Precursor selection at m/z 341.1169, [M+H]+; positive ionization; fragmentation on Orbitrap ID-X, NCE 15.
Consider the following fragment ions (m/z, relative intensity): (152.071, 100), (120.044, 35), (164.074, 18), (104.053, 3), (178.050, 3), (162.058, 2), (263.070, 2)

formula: C15H20N2O5S
smiles: COC(=O)c1ccccc1NC(=O)NC(CCSC)C(=O)OC
